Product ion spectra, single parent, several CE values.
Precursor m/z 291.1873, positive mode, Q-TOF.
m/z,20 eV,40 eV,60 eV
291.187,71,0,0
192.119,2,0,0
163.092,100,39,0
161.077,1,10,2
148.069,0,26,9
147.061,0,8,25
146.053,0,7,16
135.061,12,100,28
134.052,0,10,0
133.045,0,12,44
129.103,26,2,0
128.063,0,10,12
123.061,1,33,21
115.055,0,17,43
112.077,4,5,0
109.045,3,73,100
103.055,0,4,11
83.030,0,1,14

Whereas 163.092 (C11H12F+) is the most intense fragment under gentle conditions, 109.045 (C7H6F+) prevails under harsh ones.
1. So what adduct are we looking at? [M+H]+
2. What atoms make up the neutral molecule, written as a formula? C17H23FN2O
3. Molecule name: 5-(2-{[3-(4-fluorophenyl)-3-methylcyclobutyl]amino}ethyl)pyrrolidin-2-one
4. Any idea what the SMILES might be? CC1(c2ccc(F)cc2)CC(NCCC2CCC(=O)N2)C1
